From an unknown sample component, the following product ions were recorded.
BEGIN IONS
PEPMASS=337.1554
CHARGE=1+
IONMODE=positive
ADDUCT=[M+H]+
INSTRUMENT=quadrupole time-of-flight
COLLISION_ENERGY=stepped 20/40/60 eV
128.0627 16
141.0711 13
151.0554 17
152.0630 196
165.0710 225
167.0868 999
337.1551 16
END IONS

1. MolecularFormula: C20H20N2O3
2. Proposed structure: CN(Cc1cccc(-c2ccccc2)c1)C(=O)CC1CC(=O)NC1=O
